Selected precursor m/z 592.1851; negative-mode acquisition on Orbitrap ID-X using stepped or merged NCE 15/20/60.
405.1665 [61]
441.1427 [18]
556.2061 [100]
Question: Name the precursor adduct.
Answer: [M+Cl]-
Question: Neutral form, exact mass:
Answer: 557.2153
Question: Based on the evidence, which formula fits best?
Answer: C26H32ClN7O5
Question: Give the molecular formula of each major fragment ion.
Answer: 556.2061 C26H31ClN7O5-
Question: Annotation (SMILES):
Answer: CNC(=O)COc1cc2cc(Nc3nc(N4CCC(C(=O)N(C)C)CC4)ncc3Cl)cc(OC)c2n(C)c1=O
